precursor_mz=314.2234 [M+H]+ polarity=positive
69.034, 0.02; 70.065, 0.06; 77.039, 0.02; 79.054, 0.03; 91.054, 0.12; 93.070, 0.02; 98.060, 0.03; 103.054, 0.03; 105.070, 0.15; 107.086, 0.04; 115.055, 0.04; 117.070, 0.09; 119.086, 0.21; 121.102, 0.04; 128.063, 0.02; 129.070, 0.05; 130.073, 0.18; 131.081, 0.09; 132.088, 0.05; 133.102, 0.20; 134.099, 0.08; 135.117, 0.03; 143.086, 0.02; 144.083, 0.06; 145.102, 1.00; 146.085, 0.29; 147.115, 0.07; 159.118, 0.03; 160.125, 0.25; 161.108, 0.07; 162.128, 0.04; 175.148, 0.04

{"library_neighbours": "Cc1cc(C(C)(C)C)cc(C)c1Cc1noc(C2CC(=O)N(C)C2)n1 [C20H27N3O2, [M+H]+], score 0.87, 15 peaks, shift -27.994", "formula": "C19H27N3O", "rdbe": "8", "smiles": "Cc1cc(C(C)(C)C)cc(C)c1Cc1noc(C2CCNC2)n1", "instrument": "Bruker timsTOF Pro 2", "collision_energy": "60 eV", "ccs": "181.5"}
